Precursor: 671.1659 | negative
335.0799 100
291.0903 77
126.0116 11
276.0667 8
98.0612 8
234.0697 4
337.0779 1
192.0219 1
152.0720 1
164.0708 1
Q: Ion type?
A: [2M-H]-
Q: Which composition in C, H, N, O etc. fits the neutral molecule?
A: C16H17ClN2O4
Q: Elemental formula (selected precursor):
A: C32H33Cl2N4O8-
Q: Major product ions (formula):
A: 335.0799 C16H16ClN2O4-; 291.0903 C15H16ClN2O2-; 126.0116 C6H5ClN-; 98.0612 C5H8NO-
Q: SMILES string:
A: CN(C(=O)C1(C(=O)O)CC1)C1CCN(c2ccccc2Cl)C1=O
Q: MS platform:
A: Bruker timsTOF Pro 2
Q: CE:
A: 20/40/60 eV combined
Q: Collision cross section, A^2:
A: 240.9
